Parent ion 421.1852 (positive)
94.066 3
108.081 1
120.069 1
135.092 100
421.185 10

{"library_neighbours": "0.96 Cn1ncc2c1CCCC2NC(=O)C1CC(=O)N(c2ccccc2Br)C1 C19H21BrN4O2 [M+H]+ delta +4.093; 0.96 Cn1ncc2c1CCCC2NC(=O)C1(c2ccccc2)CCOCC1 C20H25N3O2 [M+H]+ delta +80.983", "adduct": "[M+H]+", "formula": "C21H23F3N4O2", "fragments": "94.066 C6H8N+", "smiles": "N(C(=O)C1CC(=O)N(Cc2cccc(C(F)(F)F)c2)C1)C1CCCc2c1cnn2C", "instrument": "Bruker timsTOF Pro 2", "collision_energy": "20/40/60 eV combined", "ccs": "187.1"}
